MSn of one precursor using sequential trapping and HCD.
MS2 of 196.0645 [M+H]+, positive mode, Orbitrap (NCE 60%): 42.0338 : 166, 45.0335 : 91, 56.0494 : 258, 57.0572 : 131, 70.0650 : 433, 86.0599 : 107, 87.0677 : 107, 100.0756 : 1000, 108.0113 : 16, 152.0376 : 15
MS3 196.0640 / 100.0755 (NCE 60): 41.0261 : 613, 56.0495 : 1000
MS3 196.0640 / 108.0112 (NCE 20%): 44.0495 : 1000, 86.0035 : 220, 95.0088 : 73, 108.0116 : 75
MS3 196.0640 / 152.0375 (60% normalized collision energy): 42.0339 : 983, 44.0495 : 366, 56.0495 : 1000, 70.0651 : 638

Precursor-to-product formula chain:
C6H14NO4S+, minus CH4O3S gives C5H10NO+
C6H14NO4S+, minus C4H8O2 gives C2H6NO2S+
C6H14NO4S+, minus C2H4O gives C4H10NO3S+
formula: C6H13NO4S
smiles: N1(CCS(=O)(=O)O)CCOCC1
name: MES
